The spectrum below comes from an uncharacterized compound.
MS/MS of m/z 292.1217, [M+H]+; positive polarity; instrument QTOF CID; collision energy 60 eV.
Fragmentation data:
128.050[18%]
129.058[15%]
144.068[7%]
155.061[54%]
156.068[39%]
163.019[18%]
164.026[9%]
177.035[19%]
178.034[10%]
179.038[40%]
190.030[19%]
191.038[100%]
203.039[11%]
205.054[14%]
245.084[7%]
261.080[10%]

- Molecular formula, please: C15H18ClN3O
- SMILES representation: NCC1(O)CCN(c2ccnc3c(Cl)cccc23)CC1
- Compound: 4-(aminomethyl)-1-(8-chloroquinolin-4-yl)piperidin-4-ol
